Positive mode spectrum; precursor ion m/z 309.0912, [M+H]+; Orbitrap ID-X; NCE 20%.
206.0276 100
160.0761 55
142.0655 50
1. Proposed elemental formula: C14H16N2O4S
2. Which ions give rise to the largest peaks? 206.0276 C10H8NO2S+; 142.0655 C10H8N+
3. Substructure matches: carboxylic acid; sulfonamide; benzene ring; pyridine
4. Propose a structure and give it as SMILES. CC(C(=O)O)N(C)S(=O)(=O)Cc1cccc2cccnc12
